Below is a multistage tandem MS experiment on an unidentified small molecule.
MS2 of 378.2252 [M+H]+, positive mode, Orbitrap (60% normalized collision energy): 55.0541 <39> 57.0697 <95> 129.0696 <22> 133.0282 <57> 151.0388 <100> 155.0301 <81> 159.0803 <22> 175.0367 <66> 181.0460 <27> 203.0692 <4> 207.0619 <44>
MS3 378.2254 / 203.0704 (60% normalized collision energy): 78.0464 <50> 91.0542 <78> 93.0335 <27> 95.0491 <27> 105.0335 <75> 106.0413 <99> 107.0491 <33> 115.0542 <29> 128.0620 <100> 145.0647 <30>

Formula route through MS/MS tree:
C19H31F3NO3+, minus C7H20F3N gives C12H11O3+
FORMULA: C19H30F3NO3
SMILES: CCCCCCCOc1ccc(CCC(N)(CO)CO)cc1C(F)(F)F
NAME: Amiselimod
